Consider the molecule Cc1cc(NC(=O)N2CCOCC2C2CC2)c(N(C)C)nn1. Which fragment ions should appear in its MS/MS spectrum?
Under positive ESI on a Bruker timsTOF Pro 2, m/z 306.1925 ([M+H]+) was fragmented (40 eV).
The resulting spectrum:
(179.0934 : 100) [C8H11N4O+]|(153.1140 : 4) [C7H13N4+]|(151.0983 : 23) [C7H11N4+]|(136.0510 : 11) [C6H6N3O+]|(135.0671 : 2) [C6H7N4+]|(124.0758 : 3) [C7H10NO+]|(110.0714 : 4) [C5H8N3+]|(93.0450 : 3) [C5H5N2+]|(86.0597 : 3) [C4H8NO+]|(70.0288 : 3) [C3H4NO+]|(67.0544 : 2) [C5H7+]
Ion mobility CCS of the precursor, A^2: 175.1
